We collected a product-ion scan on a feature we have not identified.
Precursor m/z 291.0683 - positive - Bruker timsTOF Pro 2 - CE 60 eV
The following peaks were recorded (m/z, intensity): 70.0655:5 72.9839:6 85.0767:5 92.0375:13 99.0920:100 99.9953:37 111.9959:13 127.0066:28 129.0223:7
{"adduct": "[M+H]+", "formula": "C10H15ClN4O2S", "groups": "secondary amine, aniline nitrogen, sulfonamide, pyridine, aryl chloride", "smiles": "Nc1ncc(Cl)cc1S(=O)(=O)N1CCCNCC1"}
